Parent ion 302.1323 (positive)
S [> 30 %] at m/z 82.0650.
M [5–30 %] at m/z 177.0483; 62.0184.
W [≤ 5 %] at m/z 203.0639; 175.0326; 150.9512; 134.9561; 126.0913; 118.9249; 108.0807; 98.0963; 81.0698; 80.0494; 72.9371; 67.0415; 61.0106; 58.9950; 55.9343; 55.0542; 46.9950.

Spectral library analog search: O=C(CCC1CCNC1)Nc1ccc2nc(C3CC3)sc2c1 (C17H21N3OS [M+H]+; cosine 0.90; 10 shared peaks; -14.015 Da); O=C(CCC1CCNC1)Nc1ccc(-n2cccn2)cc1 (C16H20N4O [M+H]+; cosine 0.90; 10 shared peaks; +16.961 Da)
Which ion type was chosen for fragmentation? [M+H]+
Mass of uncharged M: 301.1249
So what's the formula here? C16H19N3OS
Compound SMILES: O=C(CCC1CCNC1)Nc1ccc(-c2nccs2)cc1
Which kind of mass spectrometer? Orbitrap ID-X
Energy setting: NCE 60%
